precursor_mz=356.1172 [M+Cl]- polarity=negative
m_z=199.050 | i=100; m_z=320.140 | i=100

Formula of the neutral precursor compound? C19H19N3O2
Neutral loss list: ClH (hydrogen chloride) to 320.140
What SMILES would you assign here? CCc1ccccc1NC(=O)COc1nc(C)nc2ccccc12
Instrument: Orbitrap ID-X
Collision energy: 20% (normalized)
